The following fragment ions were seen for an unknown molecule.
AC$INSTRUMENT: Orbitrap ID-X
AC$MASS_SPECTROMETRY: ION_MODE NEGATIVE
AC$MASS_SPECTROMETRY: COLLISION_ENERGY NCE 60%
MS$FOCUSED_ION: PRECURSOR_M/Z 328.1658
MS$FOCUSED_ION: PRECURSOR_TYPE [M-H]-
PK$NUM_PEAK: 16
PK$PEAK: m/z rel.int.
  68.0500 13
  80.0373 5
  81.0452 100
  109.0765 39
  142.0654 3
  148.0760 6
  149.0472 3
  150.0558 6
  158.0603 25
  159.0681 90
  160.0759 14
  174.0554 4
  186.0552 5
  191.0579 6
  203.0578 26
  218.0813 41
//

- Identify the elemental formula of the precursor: C18H22N3O3-
- Top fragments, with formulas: 218.0813 C12H12NO3-, 203.0578 C11H9NO3-, 160.0759 C10H10NO-, 159.0681 C10H9NO-, 158.0603 C10H8NO-, 109.0765 C6H9N2-, 81.0452 C4H5N2-, 68.0500 C4H6N-
- How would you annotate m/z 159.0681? C10H9NO-
- Anyone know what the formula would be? C18H23N3O3
- Assigned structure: O=C(OC)C1=C(C)NC2=C(C(=O)CCC2)C1c1cn(CC)nc1C
